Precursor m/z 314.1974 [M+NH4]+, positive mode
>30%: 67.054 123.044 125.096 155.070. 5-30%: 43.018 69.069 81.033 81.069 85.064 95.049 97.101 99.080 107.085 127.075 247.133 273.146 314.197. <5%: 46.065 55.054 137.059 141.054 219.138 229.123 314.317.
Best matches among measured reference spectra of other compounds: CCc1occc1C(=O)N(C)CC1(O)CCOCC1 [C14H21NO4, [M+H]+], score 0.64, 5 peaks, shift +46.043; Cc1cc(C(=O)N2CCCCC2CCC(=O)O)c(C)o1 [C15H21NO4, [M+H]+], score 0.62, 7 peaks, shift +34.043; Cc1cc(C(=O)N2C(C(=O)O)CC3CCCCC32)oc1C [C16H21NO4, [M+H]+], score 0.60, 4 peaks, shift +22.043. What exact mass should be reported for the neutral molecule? 296.1624. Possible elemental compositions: C9H24N6O3S (+1.7 ppm), C16H24O5 (+4.1 ppm), C14H21FN4O2 (-4.3 ppm); 11 CHNOPSFCl formulas within 5 ppm. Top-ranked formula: C16H24O5. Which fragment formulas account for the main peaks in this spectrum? 155.070 C8H11O3+; 125.096 C8H13O+; 123.044 C7H7O2+; 107.085 C8H11+; 99.080 C6H11O+; 97.101 C7H13+; 95.049 C6H7O+; 67.054 C5H7+. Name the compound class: Organic oxygen compounds > Organooxygen compounds > Alcohols and polyols. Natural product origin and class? Terpenoids; Meroterpenoids. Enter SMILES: O(C)C1C(=O)CCC2(CO2)C1(O)C1(C)OC1CC=C(C)C. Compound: Ovalicin. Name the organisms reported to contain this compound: Pseudallescheria boydii. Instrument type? Orbitrap ID-X. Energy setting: 20% (normalized).
